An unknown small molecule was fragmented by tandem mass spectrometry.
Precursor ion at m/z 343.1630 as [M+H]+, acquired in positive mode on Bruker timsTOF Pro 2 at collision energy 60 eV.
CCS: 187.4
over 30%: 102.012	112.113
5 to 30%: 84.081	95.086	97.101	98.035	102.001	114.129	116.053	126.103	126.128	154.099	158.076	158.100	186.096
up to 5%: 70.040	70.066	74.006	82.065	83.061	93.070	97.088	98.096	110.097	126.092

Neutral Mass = 342.1548
Precursor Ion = C15H27N4OS2+
Fragments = 116.053 C5H10NS+, 112.113 C7H14N+, 102.012 C2H4N3S+, 95.086 C7H11+, 84.081 C5H10N+
Diagnostic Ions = 84.081 = tetrahydropyridinium (piperidine type)
Formula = C15H26N4OS2
Rdbe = 5
Groups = amide; aniline nitrogen; thioether; piperidine
Smiles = N(CC(C)C)c1nnc(SCC(=O)N2CCCCC2CC)s1
